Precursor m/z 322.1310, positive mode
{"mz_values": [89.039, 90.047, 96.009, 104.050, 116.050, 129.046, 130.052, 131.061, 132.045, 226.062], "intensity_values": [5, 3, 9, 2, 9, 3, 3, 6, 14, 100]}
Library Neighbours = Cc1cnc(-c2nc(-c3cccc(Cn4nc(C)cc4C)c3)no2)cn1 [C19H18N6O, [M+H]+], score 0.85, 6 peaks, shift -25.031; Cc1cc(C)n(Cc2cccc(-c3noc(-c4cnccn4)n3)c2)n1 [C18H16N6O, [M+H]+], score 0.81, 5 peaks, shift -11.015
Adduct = [M+H]+
Formula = C17H15N5O2
Fragments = 226.062 C12H8N3O2+, 131.061 C8H7N2+, 89.039 C7H5+
Smiles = Cc1cc(C)n(Cc2cccc(-c3noc(-c4ccon4)n3)c2)n1
Instrument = Bruker timsTOF Pro 2
Collision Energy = 40 eV
Ccs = 180.5
